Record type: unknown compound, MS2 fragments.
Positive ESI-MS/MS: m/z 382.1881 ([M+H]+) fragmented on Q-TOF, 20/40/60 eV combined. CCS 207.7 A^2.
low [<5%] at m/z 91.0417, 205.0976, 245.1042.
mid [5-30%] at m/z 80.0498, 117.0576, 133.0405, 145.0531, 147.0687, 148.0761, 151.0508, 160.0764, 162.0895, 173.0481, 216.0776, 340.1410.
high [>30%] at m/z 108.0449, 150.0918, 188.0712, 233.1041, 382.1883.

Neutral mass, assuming [M+H]+: 382.1881 - 1.0073 = 381.1808 Da.
Candidates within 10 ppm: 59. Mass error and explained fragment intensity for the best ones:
C17H24FN5O4 -1.1 ppm, 98%
C20H23N5O3 +1.9 ppm, 100%
C18H28N3O4P -2.4 ppm, 100%
C15H24ClN9O +4.2 ppm, 100%
C14H24N9O2P +4.6 ppm, 100%
Tied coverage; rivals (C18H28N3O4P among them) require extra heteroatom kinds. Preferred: C20H23N5O3, +1.9 ppm, RDBE 12.
Fragment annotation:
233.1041 C11H13N4O2+, loss of C9H11NO
216.0776 C11H10N3O2+, loss of C9H14N2O
151.0508 C7H7N2O2+, loss of C13H17N3O
150.0918 C9H12NO+, loss of C11H12N4O2
148.0761 C9H10NO+, loss of C11H14N4O2
133.0405 C7H5N2O+, loss of C13H19N3O2
108.0449 C6H6NO+, loss of C14H18N4O2
Suggested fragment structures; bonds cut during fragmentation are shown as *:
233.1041 *NC(=O)c1nnn(-c2ccc(OC)cc2)c1C
216.0776 *C(=O)c1nnn(-c2ccc(OC)cc2)c1C
151.0508 *Oc1ccc(CNC(*)=O)cn1
150.0918 *Cc1ccc(OCCC)nc1
Pretty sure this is CCCOc1ccc(CNC(=O)c2nnn(-c3ccc(OC)cc3)c2C)cn1 - formula checks out as C20H23N5O3.
